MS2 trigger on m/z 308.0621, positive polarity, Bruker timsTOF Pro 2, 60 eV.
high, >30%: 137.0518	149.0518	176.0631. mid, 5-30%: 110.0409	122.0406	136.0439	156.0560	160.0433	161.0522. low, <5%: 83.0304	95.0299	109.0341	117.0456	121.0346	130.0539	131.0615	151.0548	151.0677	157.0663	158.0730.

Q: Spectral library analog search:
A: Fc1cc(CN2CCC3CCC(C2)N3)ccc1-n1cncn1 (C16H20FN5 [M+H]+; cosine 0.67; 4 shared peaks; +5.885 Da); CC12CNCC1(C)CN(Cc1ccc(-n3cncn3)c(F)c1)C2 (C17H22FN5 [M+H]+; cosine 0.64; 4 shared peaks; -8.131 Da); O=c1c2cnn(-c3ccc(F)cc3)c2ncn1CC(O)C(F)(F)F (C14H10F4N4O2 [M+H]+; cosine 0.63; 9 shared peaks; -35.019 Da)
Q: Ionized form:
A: [M+H]+
Q: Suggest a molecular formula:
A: C12H10FN5O2S
Q: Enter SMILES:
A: O=S(=O)(Nc1cc(F)ccc1-n1cccn1)c1cn[nH]c1
